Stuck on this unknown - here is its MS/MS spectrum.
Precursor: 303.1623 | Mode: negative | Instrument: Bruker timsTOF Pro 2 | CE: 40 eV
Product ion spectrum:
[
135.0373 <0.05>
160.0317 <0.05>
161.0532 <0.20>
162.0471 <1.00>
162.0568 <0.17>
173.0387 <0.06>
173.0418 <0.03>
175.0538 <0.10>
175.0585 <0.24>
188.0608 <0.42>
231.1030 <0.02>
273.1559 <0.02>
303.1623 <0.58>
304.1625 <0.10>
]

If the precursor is [M-H]-, then M = 303.1623 + 1.0073 = 304.1696 Da.
The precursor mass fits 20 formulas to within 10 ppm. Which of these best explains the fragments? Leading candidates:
C16H21FN4O -1.2 ppm, 74%
C19H20N4 +2.6 ppm, 54%
C11H24N6O2S +4.7 ppm, 57%
C13H25ClN4O2 +9.8 ppm, 67%
In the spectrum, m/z 161.0532 is attributed to C9H6FN2- from C16H21FN4O, which C13H25ClN4O2 cannot reproduce.
Chosen: C16H21FN4O. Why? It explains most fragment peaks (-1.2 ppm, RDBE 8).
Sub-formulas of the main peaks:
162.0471 C8H5FN3-, loss of C8H15NO
161.0532 C9H6FN2-, loss of C7H14N2O
160.0317 C8H3FN3-, loss of C8H17NO
Each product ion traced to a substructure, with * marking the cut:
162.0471 *Nc1ncnc2ccc(F)cc12
160.0317 *Nc1ncnc2ccc(F)cc12
Solution: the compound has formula C16H21FN4O and SMILES CC1(C)COCCN1CCNc1ncnc2ccc(F)cc12.
